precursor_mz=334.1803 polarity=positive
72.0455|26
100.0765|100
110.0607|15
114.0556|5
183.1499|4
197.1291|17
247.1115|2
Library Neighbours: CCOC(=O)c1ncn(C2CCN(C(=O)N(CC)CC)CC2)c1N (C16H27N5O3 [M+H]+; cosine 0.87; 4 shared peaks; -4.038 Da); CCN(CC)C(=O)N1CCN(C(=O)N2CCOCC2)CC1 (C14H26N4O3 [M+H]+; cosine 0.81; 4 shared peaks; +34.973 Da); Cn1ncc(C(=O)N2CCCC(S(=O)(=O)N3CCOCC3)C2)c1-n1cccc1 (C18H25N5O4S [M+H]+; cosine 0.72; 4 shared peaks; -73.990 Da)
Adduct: [M+H]+
Formula: C14H27N3O4S
Precursor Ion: C14H28N3O4S+
Smiles: CCN(CC)C(=O)N1CCCC(S(=O)(=O)N2CCOCC2)C1
Instrument: Bruker timsTOF Pro 2
Collision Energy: 40 eV
Ccs: 174.1
